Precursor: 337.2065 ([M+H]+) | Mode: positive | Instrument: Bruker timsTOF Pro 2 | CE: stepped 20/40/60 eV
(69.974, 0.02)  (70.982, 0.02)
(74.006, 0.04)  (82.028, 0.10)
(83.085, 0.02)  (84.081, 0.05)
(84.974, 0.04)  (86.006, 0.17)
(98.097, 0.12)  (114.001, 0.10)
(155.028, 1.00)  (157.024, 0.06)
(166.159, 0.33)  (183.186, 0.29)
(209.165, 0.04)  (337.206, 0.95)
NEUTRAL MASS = 336.1984
FORMULA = C17H28N4OS
FRAGMENTS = 183.186 C11H23N2+, 166.159 C11H20N+, 155.028 C6H7N2OS+, 98.097 C6H12N+, 82.028 C4H4NO+
GROUPS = amide, tertiary amine, piperidine
SMILES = CNc1snc(C)c1C(=O)NC1CCN(CC2CCCC2)CC1
